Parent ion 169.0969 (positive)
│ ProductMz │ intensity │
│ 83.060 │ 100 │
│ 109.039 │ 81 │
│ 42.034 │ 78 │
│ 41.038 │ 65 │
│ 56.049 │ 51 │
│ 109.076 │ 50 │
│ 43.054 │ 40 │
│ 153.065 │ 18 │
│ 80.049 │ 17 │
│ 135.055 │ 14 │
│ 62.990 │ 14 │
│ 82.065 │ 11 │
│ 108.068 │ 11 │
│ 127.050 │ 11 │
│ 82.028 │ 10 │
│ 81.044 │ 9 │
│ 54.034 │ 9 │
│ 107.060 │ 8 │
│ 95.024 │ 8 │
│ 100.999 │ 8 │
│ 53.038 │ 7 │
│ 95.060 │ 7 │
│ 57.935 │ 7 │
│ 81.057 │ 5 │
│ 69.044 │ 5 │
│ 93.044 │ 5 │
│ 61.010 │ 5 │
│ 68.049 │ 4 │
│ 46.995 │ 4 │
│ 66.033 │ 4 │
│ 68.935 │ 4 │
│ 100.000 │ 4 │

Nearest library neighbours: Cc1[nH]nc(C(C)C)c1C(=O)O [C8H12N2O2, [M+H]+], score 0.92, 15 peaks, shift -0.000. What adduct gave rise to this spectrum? [M+H]+. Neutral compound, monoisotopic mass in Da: 168.0899. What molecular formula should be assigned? C8H12N2O2. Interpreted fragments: 109.039 C5H5N2O+, 83.060 C4H7N2+, 41.038 C3H5+. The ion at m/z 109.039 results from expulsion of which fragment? C3H8O. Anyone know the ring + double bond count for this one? 4. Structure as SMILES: CC(C)c1c(C(=O)O)cnn1C. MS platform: Orbitrap ID-X. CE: NCE 60.
